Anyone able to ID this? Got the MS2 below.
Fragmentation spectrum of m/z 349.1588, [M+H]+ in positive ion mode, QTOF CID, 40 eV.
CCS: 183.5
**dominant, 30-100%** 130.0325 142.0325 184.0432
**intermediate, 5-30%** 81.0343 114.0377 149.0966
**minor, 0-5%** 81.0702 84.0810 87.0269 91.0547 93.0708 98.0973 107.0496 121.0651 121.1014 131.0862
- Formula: C18H24N2O3S
- Please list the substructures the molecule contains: amide; piperidine; furan; thiazole
- Can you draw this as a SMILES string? Cc1sc(=O)n(CCC(=O)N2CCC(C)CC2c2ccco2)c1C
- Name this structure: 3-{3-[2-(furan-2-yl)-4-methylpiperidin-1-yl]-3-oxopropyl}-4,5-dimethyl-2,3-dihydro-1,3-thiazol-2-one
